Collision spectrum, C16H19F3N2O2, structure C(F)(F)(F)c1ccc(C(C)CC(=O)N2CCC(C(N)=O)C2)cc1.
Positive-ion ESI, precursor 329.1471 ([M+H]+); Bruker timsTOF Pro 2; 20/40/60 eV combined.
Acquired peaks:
68.0497	2	C4H6N+
69.0338	3	C4H5O+
70.0655	18	C4H8N+
86.0603	24	C4H8NO+
98.0607	68	C5H8NO+
109.0455	5
115.0874	100	C5H11N2O+
133.0456	43
153.0519	33
159.0424	31	C8H6F3+
167.0672	4	C10H9F2+
173.0579	47	C9H8F3+
187.0737	3	C10H10F3+
269.1295	3	C16H17N2O2+
289.1352	8	C16H18FN2O2+
309.1413	24	C16H19F2N2O2+
312.1206	4	C16H17F3NO2+
329.1478	72	C16H20F3N2O2+
Collision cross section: 174.2
